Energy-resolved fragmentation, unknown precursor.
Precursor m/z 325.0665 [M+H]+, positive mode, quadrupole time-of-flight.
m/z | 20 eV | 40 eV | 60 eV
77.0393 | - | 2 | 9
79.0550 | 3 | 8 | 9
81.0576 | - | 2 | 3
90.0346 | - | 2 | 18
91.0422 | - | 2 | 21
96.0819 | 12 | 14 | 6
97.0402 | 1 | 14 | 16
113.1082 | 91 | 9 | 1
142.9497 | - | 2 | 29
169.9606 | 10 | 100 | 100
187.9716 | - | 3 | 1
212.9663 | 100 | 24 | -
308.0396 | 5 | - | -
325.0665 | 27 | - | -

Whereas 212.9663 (C7H6BrN2O+) is the most intense fragment under gentle conditions, 169.9606 (C6H5BrN+) prevails under harsh ones.
Major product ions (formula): 212.9663 C7H6BrN2O+, 169.9606 C6H5BrN+, 113.1082 C6H13N2+, 97.0402 C4H5N2O+, 96.0819 C6H10N+, 91.0422 C6H5N+, 90.0346 C6H4N+
Q: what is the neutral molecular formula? C13H17BrN4O
Putative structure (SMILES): NC12CCC1CN(C(=O)NCc1ccc(Br)cn1)C2
